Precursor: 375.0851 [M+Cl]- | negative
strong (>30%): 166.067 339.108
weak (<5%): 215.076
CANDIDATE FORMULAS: C15H15F3N4O2 (+2.9 ppm), C16H24Cl2F2O (-4.5 ppm), C18H14F2N4O (+6.3 ppm); 74 CHNOPSFCl formulas within 10 ppm
FORMULA: C15H15F3N4O2
FRAGMENTS: 339.108 C15H14F3N4O2-, 166.067 C9H9FNO-
SMILES: Cn1ncc(NC(=O)N2CCOc3cccc(F)c3C2)c1C(F)F
INSTRUMENT: Bruker timsTOF Pro 2
COLLISION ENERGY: 20 eV
CCS: 181.7
